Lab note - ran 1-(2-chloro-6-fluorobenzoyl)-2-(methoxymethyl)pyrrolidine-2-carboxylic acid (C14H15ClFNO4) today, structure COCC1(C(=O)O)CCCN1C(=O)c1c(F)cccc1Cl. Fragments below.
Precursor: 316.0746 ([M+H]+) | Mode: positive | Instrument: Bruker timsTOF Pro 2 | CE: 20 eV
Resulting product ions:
Tall: 156.986 [C7H3ClFO+]; 270.070 [C13H14ClFNO2+]; 284.049 [C13H12ClFNO3+] | Medium: 316.076 [C14H16ClFNO4+]
